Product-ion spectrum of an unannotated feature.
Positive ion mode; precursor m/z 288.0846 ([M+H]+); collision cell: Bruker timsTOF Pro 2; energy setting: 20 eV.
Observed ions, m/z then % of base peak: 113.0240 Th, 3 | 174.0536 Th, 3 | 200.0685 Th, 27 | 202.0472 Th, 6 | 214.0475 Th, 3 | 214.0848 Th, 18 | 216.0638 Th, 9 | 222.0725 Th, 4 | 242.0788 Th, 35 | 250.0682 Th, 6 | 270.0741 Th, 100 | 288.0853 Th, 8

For [M+H]+ the neutral molecule weighs 288.0846 - 1.0073 = 287.0773.
Mass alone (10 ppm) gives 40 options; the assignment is C13H12F3NO3, error +1.4 ppm, RDBE 7.
Observed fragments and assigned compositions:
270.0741 C13H11F3NO2+, loss of water (H2O)
242.0788 C12H11F3NO+, loss of formic acid (or H2O + CO) (CH2O2)
216.0638 C10H9F3NO+, loss of C3H4O2
214.0848 C11H11F3N+, loss of C2H2O3
200.0685 C10H9F3N+, loss of C3H4O3
Suggested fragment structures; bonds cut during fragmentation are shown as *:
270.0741 *C(=O)C1CC1C(=O)Nc1ccc(C)c(C(F)(F)F)c1
242.0788 *C1CC1C(=O)Nc1ccc(C)c(C(F)(F)F)c1
216.0638 *C(*)C(=O)Nc1ccc(C)c(C(F)(F)F)c1
Hence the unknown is Cc1ccc(NC(=O)C2CC2C(=O)O)cc1C(F)(F)F, corresponding to C13H12F3NO3.
